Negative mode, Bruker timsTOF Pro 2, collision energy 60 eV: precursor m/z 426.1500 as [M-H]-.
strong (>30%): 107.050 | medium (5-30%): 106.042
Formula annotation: C22H25N3O4S
Putative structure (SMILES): Cc1ccc(OCCNC(=O)C2CCN(S(=O)(=O)c3ccc(C#N)cc3)CC2)cc1
